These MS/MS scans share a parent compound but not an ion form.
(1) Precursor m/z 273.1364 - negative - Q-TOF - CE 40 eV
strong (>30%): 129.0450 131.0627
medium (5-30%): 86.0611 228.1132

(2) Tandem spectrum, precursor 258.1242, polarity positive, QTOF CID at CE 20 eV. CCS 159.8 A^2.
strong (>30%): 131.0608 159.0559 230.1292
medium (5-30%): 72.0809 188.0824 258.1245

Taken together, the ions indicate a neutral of 274.1437 from 273.1364 as [M-H]-, 274.1435 from 258.1242 as [M+H-NH3]+.
1. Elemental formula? C14H18N4O2
2. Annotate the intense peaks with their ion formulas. from the [M+H-NH3]+ precursor, 230.1292 C13H16N3O+, 188.0824 C10H10N3O+, 159.0559 C9H7N2O+, 131.0608 C8H7N2+, 72.0809 C4H10N+
3. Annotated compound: 2,2-dimethyl-3-(2-{1H-pyrrolo[2,3-b]pyridin-3-yl}acetamido)propanamide
4. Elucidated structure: CC(C)(CNC(=O)Cc1c[nH]c2ncccc12)C(N)=O
